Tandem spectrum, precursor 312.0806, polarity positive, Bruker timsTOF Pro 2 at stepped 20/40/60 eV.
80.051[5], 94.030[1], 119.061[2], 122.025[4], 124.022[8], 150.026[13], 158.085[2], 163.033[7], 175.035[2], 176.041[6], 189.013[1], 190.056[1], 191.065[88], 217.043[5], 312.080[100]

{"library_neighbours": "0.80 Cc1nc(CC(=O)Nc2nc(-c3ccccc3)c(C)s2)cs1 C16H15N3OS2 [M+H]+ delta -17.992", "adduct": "[M+H]+", "neutral_mass": "311.0728", "formula": "C16H13N3O2S", "smiles": "O=C(Nc1ccc2nc(C3CC3)sc2c1)c1cccnc1O"}
